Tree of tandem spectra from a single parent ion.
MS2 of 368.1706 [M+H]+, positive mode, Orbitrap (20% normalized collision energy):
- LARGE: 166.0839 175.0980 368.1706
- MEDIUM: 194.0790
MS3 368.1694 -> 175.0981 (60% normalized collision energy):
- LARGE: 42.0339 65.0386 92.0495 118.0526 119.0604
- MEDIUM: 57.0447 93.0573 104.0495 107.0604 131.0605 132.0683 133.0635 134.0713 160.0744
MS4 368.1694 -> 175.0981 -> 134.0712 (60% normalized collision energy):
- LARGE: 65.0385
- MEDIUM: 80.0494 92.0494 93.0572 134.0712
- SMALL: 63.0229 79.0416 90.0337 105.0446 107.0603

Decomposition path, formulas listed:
C17H21F3N5O+ -(C8H10F3NO)-> C9H11N4+ -(C2H3N)-> C7H8N3+
Formula	C17H20F3N5O
Smiles	Cn1cnc(-c2cccc(NC(=O)C3CCCN(CC(F)(F)F)C3)c2)n1
